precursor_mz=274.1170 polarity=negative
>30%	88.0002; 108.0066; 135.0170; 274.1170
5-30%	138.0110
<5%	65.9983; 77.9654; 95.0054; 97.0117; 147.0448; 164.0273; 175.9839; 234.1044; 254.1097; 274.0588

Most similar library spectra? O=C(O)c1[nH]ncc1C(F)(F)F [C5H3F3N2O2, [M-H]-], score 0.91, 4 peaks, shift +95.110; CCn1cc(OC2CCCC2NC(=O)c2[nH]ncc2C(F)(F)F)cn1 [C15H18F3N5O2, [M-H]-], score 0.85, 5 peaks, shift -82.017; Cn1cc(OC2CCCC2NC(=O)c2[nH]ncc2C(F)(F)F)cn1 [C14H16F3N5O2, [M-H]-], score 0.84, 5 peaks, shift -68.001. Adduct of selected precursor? [M-H]-. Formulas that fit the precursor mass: C12H16F3N3O (-1.0 ppm), C10H21N5S2 (+1.6 ppm), C15H15F2N3 (+3.2 ppm), C14H20ClF2N (-3.5 ppm); 6 CHNOPSFCl formulas within 5 ppm. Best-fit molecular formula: C12H16F3N3O. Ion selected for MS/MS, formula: C12H15F3N3O-. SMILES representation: CC(C)C1CC(NC(=O)c2[nH]ncc2C(F)(F)F)C1. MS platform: Orbitrap ID-X. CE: stepped or merged NCE 20/30/60.
